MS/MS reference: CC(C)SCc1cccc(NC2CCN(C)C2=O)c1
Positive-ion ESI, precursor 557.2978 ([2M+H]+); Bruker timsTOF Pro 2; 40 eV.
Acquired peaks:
m/z 96.0447,41 <C5H6NO+>; 144.0814,36 <C10H10N+>; 146.0969,196 <C10H12N+>; 175.1237,181 <C11H15N2+>; 203.1188,1000 <C12H15N2O+>; 279.1536,127 <C15H23N2OS+>.
Collision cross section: 230.1
